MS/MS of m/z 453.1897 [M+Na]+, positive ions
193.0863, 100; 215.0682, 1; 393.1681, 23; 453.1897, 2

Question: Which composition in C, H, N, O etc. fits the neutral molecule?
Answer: C24H30O7
Question: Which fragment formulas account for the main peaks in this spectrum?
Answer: 393.1681 C22H26NaO5+, 193.0863 C11H13O3+
Question: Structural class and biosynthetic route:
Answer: Shikimates and Phenylpropanoids > Lignans > Neolignans
Question: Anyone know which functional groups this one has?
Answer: ester; methoxy; benzene ring
Question: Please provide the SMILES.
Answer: O(C)c1cc(CC=C)cc(OC)c1OC(C)C(OC(C)=O)c1ccc(OC)c(OC)c1
Question: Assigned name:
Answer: Maceneolignan H
Question: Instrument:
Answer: Orbitrap ID-X
Question: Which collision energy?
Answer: NCE 20%
